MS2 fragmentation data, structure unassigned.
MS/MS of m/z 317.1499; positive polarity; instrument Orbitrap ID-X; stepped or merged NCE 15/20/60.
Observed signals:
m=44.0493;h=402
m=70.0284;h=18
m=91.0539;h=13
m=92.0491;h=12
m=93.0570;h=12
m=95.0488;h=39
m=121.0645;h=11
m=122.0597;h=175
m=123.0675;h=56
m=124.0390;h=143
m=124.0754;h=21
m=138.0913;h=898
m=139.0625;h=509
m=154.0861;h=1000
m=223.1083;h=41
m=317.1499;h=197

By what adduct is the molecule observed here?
[M+H]+
Monoisotopic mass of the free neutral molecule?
316.1423
PRECURSOR_FORMULA:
C17H21N2O4+
Write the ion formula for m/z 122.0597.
C7H8NO+
Which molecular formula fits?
C17H20N2O4
double_bond_equivalents:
9
Groups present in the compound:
methoxy; urea; benzene ring
Candidate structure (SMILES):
COc1ccc(NC(=O)NCCOc2ccccc2)c(OC)c1
